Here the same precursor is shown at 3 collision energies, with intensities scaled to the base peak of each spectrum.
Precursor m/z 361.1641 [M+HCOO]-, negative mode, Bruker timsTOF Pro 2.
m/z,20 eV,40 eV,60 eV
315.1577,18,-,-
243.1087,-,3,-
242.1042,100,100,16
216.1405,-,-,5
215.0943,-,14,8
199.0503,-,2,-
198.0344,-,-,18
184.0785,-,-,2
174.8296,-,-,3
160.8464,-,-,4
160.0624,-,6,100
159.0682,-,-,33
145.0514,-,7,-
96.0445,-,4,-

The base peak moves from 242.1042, C12H12N5O-, at the lowest energy to 160.0624, C7H6N5-, at the highest.
1. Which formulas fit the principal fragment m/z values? 315.1577 C15H19N6O2-, 242.1042 C12H12N5O-, 215.0943 C11H11N4O-, 160.0624 C7H6N5-, 159.0682 C8H7N4-
2. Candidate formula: C15H20N6O2
3. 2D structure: CNC(=O)CC1(O)CCCN(c2cncc(-n3cccn3)n2)C1
